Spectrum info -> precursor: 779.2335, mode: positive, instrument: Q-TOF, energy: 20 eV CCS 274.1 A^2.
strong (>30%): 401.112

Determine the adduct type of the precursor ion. [2M+Na]+
Exact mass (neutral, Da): 378.1216
Candidate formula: C21H18N2O5
